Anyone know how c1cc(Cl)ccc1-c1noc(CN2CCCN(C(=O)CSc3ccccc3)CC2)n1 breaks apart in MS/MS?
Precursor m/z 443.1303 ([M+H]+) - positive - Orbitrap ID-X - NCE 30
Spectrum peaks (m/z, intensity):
113.107	7	C6H13N2+
208.079	9	C11H14NOS+
220.079	79	C12H14NOS+
263.122	100	C14H19N2OS+
